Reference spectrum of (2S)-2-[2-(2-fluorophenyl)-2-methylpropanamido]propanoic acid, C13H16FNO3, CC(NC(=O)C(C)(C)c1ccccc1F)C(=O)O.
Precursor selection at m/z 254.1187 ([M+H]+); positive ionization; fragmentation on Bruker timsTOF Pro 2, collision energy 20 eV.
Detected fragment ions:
Product m/z	RelativeIntensity	annotation
109.046	9	C7H6F+
137.077	100	C9H10F+
CCS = 152.6
